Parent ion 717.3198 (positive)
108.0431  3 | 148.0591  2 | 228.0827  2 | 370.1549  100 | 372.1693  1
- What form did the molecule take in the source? [2M+Na]+
- Which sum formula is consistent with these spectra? C18H22FN3O3
- Tentative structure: c1(C)c(OCC(=O)N2CC(O)CC2c2cccc(F)c2)c(C)nn1C
- Instrument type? Bruker timsTOF Pro 2
- Energy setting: stepped 20/40/60 eV
- Collision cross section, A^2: 264.9
